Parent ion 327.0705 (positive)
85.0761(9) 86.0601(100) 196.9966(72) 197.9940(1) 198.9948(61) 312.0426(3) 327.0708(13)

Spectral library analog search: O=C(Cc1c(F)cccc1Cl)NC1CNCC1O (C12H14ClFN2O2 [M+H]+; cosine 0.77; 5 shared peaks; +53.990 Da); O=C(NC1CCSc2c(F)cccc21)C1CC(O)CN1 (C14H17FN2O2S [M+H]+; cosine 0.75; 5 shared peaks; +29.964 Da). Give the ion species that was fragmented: [M+H]+. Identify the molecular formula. C14H19BrN2O2. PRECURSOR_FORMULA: C14H20BrN2O2+. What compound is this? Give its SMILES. CC(C)(C(=O)NCCCC(N)=O)c1ccc(Br)cc1. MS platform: Bruker timsTOF Pro 2. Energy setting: 20 eV. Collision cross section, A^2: 170.7.
